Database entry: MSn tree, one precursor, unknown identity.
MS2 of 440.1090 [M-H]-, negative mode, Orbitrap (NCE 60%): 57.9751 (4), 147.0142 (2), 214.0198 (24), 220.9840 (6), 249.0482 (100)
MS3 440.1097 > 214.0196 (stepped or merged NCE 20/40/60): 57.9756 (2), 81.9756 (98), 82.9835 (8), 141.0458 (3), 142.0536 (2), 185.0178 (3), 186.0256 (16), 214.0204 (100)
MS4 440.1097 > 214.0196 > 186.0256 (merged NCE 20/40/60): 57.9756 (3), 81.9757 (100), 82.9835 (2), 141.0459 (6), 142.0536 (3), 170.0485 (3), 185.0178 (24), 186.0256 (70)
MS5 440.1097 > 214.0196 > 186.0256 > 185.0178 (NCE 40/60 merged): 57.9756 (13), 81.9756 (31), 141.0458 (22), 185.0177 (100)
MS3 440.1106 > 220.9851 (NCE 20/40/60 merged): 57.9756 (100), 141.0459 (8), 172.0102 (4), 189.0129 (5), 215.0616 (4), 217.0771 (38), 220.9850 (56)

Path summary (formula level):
C22H22N3O3S2- -(C11H16NO2S)-> C11H6N2OS- -(CO)-> C10H6N2S- -(H)-> C10H5N2S-
C22H22N3O3S2- -(C13H17NO2)-> C9H5N2OS2-
1. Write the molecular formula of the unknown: C22H23N3O3S2
2. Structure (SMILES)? O=C(CSc1nc(-c2ccccc2)[nH]c1S(=O)(=O)c1ccccc1)N1CCCCC1
